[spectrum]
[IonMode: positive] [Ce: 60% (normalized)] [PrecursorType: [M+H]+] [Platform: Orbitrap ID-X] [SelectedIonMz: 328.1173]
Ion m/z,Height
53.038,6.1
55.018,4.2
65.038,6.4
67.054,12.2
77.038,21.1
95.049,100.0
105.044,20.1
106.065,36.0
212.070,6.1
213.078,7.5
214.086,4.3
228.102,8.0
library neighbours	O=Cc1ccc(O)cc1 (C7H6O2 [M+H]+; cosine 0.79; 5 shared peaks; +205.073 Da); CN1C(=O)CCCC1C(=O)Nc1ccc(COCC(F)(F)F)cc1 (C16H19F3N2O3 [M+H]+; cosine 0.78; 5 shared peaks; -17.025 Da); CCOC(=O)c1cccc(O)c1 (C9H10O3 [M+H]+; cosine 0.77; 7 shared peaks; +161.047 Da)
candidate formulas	C18H17NO5 (-2.0 ppm), C10H19ClFN5O4 (-2.9 ppm), C11H22FN3O3S2 (+4.2 ppm); 27 CHNOPSFCl formulas within 5 ppm
formula	C18H17NO5
precursor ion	C18H18NO5+
fragments	106.065 C7H8N+; 95.049 C6H7O+; 77.038 C6H5+
class	Benzenoids > Benzene and substituted derivatives > Diphenylethers
groups	carboxylic acid, lactam, methoxy, benzene ring
smiles	COc1ccccc1Oc1ccc(N2CC(C(=O)O)CC2=O)cc1
